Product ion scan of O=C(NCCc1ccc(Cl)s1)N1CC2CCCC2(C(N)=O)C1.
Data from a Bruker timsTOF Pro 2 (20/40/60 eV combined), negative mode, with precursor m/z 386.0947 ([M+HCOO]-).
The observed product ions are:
ABUNDANT, > 30 %: [153.103 [C8H13N2O-], 340.090 [C15H19ClN3O2S-]]
LESS ABUNDANT, 5–30 %: [110.061 [C6H8NO-], 386.095]
LOW ABUNDANCE, ≤ 5 %: [196.109 [C9H14N3O2-], 304.113 [C15H18N3O2S-]]
Collision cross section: 188.9
